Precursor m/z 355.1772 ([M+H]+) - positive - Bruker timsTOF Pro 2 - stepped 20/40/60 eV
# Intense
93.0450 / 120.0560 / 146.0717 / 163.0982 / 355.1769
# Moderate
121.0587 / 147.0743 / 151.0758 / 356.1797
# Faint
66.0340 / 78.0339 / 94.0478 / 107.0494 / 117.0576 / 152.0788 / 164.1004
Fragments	163.0982 C8H11N4+, 146.0717 C8H8N3+, 120.0560 C6H6N3+
Formula	C19H22N4O3
Rdbe	11
Smiles	n1nc(C(C)NC(=O)CCc2ccc(OC)c(OC)c2)n2ccccc12
